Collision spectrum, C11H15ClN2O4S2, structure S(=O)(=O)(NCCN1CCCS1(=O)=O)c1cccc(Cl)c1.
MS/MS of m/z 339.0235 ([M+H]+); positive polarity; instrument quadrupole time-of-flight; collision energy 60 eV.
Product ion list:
139.006 6
111.000 100 C6H4Cl+
75.024 13 C6H3+
74.016 5 C6H2+
Ion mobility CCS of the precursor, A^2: 172.3
